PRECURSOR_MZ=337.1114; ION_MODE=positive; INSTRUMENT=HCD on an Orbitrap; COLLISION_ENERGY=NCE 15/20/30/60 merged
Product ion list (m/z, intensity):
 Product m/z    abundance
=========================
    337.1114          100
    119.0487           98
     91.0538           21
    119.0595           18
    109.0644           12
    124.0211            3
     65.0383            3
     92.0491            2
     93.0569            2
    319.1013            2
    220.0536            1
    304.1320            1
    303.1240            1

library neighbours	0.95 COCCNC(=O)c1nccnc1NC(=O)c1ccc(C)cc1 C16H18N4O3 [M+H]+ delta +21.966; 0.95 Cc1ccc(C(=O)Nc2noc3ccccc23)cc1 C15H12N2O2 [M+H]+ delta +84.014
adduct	[M+H]+
formula	C18H16N4OS
precursor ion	C18H17N4OS+
groups	amide; thioether; benzene ring; pyridine
smiles	Cc1ccc(C(=O)Nc2ccc(SCc3cccnc3)nn2)cc1
